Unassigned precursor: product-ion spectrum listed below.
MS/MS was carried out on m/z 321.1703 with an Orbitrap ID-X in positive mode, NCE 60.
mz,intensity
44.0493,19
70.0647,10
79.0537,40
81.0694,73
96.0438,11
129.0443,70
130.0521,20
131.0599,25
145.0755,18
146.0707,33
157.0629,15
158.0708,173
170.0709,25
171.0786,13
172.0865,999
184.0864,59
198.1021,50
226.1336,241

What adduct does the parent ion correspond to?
[M+H]+
Neutral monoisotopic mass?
320.1637
What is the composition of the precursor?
C19H21N4O+
Determine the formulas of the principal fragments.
226.1336 C14H16N3+; 172.0865 C10H10N3+; 158.0708 C9H8N3+; 129.0443 C8H5N2+; 81.0694 C6H9+
What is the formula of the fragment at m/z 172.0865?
C10H10N3+
What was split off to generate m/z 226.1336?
C5H5NO
Formula:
C19H20N4O
What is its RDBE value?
12
Substructures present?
aniline nitrogen, benzene ring, pyridine, piperidine, pyrimidine
Please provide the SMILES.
c1ccc2c(N3CCCC(COc4ccncc4)C3)ncnc2c1
